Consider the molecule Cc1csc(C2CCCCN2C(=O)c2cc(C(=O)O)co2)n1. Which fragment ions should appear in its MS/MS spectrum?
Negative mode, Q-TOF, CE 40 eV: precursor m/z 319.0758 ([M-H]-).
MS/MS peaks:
dominant (above 30% of base peak):
98.007 [C4H4NS-]; 176.072 [C10H10NO2-]; 241.099; 148.077 [C9H10NO-]
intermediate (5-30%):
213.103; 185.072; 160.041 [C9H6NO2-]; 188.072 [C11H10NO2-]; 203.082; 186.079; 231.060 [C12H11N2OS-]; 213.067
CCS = 187.2
